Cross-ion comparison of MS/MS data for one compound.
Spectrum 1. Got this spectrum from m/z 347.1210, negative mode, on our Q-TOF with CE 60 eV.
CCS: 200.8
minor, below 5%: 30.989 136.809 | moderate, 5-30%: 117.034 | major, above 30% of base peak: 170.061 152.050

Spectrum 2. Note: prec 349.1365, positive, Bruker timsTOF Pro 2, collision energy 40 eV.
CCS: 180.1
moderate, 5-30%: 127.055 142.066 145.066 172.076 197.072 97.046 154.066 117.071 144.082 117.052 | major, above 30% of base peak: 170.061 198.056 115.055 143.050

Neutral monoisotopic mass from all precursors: 348.1283 from 347.1210 as [M-H]-; 348.1292 from 349.1365 as [M+H]+.
Question: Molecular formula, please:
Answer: C18H18F2N2O3
Question: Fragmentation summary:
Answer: from the [M+H]+ precursor, 197.072 C9H10FN2O2+; 145.066 C7H10FO2+; 143.050 C7H8FO2+; 142.066 C7H9FNO+; 115.055 C6H8FO+
Question: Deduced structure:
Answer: O=C(NC1CCCC(F)(F)C1O)c1noc2c1CCc1ccccc1-2
Question: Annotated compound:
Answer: rac-N-[(1R,2S)-3,3-difluoro-2-hydroxycyclohexyl]-4H,5H-naphtho[2,1-d][1,2]oxazole-3-carboxamide
